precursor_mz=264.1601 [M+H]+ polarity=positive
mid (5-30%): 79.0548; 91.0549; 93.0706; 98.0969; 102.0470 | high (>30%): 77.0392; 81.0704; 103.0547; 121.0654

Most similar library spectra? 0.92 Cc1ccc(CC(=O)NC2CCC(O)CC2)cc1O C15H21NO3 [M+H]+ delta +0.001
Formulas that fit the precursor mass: C12H22FNO4 (-1.8 ppm), C15H21NO3 (+2.6 ppm), C13H23F2NS (+3.4 ppm), C8H18FN7O2 (+8.4 ppm); 8 CHNOPSFCl formulas within 10 ppm
Deduce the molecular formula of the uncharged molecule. C15H21NO3
Give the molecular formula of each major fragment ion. 121.0654 C8H9O+; 103.0547 C8H7+; 98.0969 C6H12N+; 93.0706 C7H9+; 91.0549 C7H7+; 81.0704 C6H9+; 79.0548 C6H7+; 77.0392 C6H5+
Notable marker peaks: 91.0549 = benzyl/tropylium, 77.0392 = phenyl
Which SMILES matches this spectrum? Cc1ccc(CC(=O)NC2CCCCC2O)cc1O
Title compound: 2-(3-hydroxy-4-methylphenyl)-N-[(1R,2R)-2-hydroxycyclohexyl]acetamide
MS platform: Bruker timsTOF Pro 2
Which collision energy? 60 eV
